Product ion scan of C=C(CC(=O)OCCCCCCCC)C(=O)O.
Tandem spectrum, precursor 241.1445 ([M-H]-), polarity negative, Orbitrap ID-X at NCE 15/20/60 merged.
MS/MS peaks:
<peaks>
111.008|100;
127.113|13;
241.144|11;
67.019|9;
41.003|3
</peaks>
